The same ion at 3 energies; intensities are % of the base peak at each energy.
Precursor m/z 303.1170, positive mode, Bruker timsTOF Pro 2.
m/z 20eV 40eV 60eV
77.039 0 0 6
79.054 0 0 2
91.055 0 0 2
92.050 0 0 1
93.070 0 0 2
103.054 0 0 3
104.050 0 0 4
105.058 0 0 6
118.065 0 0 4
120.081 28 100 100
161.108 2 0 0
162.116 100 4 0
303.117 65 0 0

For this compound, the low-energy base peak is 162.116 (C10H14N2+) and the high-energy base peak is 120.081 (C8H10N+).
{"adduct": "[M+H]+", "fragments": "162.116 C10H14N2+, 120.081 C8H10N+", "formula": "C16H18N2O2S", "smiles": "O=S(=O)(c1ccccc1)N1CCN(c2ccccc2)CC1"}
